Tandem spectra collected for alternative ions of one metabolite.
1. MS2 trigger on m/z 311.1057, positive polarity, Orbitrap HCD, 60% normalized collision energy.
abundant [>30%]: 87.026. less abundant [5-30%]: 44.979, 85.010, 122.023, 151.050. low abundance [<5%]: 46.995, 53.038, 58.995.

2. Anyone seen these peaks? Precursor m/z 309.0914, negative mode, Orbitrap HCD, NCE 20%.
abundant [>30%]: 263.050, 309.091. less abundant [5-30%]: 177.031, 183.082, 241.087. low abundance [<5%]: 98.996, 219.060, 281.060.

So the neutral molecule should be 310.0984 from 311.1057 as [M+H]+, 310.0987 from 309.0914 as [M-H]-.
formula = C14H18N2O4S
fragments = from the [M+H]+ precursor, 151.050 C7H7N2O2+, 122.023 C6H4NO2+, 87.026 C4H7S+, 85.010 C4H5S+, 44.979 CHS+
smiles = CCOC(=O)CNC(=O)c1ccnc(OC2CCSC2)c1
